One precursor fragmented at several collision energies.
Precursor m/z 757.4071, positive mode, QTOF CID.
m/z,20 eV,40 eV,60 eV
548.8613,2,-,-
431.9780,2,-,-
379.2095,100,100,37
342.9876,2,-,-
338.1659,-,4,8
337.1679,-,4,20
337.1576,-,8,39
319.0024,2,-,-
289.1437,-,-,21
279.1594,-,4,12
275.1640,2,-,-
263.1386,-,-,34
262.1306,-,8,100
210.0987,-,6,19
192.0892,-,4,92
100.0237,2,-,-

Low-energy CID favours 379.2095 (C17H27N6O4+), whereas high-energy CID favours 262.1306 (C12H16N5O2+).
Adduct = [2M+H]+
Fragments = 379.2095 C17H27N6O4+; 262.1306 C12H16N5O2+; 210.0987 C8H12N5O2+; 192.0892 C8H10N5O+
Formula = C17H26N6O4
Smiles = CC(C)OCC(=O)NCC1(C)CN(c2nc3c(cnn3C)c(=O)[nH]2)CCO1
